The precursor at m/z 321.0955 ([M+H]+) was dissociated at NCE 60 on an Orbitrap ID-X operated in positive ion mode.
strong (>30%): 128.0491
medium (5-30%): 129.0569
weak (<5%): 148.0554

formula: C15H11F3N4O
smiles: Cn1cc(NC(=O)c2ccc3ncccc3c2)c(C(F)(F)F)n1
